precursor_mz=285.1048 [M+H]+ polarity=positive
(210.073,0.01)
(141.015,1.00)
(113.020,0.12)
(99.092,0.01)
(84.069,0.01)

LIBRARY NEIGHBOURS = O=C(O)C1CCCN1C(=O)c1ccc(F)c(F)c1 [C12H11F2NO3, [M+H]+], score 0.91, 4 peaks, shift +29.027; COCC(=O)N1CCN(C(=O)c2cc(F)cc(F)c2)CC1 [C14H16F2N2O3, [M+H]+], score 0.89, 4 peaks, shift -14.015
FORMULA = C13H14F2N2O3
FRAGMENTS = 141.015 C7H3F2O+; 113.020 C6H3F2+
SMILES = N1(CC(=O)O)CCN(C(=O)c2ccc(F)cc2F)CC1
NAME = 2-[4-(2,4-difluorobenzoyl)piperazin-1-yl]acetic acid
INSTRUMENT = Bruker timsTOF Pro 2
COLLISION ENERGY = 40 eV
CCS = 165.9
